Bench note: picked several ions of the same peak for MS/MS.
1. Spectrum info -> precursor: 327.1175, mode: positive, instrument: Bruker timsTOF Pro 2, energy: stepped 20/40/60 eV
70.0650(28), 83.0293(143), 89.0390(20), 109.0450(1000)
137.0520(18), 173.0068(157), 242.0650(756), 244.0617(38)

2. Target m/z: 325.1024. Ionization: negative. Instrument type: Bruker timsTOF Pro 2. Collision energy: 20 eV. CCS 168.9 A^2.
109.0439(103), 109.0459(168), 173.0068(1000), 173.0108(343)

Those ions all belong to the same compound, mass 326.1102 from 327.1175 as [M+H]+, 326.1097 from 325.1024 as [M-H]-.
{"formula": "C15H19FN2O3S", "fragments": "from the [M-H]- precursor, 109.0459 C7H6F-", "smiles": "Cc1cc(F)cc(S(=O)(=O)N2CCCC2C(=O)NC2CC2)c1"}
